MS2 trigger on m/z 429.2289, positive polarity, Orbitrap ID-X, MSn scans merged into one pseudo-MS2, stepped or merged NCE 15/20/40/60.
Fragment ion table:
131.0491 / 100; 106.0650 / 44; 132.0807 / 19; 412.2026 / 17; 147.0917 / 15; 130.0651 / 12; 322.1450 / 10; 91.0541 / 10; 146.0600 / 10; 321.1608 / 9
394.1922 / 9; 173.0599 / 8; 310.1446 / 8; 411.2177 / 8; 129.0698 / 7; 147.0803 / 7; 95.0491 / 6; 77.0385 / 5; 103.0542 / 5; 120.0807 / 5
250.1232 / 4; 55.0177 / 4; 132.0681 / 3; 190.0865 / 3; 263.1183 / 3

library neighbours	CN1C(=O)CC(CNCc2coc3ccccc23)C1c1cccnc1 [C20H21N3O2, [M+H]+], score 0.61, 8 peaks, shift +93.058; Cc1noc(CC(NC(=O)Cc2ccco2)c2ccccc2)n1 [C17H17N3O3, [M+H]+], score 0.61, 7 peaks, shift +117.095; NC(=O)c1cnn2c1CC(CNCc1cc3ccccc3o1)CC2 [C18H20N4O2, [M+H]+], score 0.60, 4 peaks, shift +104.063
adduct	[M+H]+
formula	C26H28N4O2
precursor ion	C26H29N4O2+
fragments	412.2026 C26H26N3O2+, 322.1450 C23H18N2+, 147.0917 C9H11N2+, 132.0807 C9H10N+, 131.0491 C9H7O+, 130.0651 C9H8N+, 106.0650 C7H8N+, 91.0541 C7H7+
groups	amide, primary amine, aniline nitrogen, benzene ring
smiles	Nc1ccccc1NC(=O)c1ccc(CCCC(=O)Nc2ccc(C3CC3N)cc2)cc1
name	CORIN
